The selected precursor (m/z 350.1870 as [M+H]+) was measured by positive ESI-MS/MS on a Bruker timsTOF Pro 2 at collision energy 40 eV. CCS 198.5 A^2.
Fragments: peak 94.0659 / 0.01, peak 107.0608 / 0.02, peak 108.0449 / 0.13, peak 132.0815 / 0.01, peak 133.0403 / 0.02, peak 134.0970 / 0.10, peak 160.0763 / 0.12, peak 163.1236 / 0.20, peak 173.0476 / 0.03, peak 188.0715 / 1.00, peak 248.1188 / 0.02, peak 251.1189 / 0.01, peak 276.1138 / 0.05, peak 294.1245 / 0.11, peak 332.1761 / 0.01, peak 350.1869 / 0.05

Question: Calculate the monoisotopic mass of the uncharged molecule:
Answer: 349.1790
Question: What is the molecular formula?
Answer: C21H23N3O2
Question: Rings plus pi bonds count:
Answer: 12
Question: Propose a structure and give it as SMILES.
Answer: CC1(C)C(=O)Nc2ccc(C(=O)N3CC(C)(C)C3c3cccnc3)cc21
